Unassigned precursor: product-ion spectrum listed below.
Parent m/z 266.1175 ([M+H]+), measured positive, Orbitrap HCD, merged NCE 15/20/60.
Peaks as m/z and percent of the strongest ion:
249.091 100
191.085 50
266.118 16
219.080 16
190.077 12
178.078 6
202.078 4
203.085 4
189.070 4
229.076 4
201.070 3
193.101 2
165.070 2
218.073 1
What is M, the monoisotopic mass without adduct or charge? 265.1103. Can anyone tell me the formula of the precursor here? C17H16NO2+. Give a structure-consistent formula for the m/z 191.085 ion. C15H11+. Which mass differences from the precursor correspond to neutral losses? H3N (ammonia) to 249.091. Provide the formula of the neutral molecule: C17H15NO2. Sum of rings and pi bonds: 11. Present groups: secondary amine, benzene ring. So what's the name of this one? Anonaine. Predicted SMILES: c1ccc2c(c1)CC1NCCc3cc4c(c-2c31)OCO4. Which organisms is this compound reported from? Annona muricata, Annona glabra and others.
